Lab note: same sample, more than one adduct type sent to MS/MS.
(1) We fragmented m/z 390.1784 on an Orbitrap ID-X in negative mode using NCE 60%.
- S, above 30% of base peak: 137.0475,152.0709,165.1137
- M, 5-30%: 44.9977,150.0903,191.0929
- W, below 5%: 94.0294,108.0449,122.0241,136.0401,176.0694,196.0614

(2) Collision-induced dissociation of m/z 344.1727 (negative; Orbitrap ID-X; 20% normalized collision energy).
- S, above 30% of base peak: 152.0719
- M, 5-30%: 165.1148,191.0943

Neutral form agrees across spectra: 345.1802 from 390.1784 as [M+HCOO]-, 345.1800 from 344.1727 as [M-H]-.
Q: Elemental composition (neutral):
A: C17H23N5O3
Q: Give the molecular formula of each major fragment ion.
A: from the [M-H]- precursor, 191.0943 C9H11N4O-; 165.1148 C8H13N4-; 152.0719 C8H10NO2-
Q: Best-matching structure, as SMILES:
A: COc1cc(NC(=O)Nc2c(C)nc(N(C)C)nc2C)cc(OC)c1
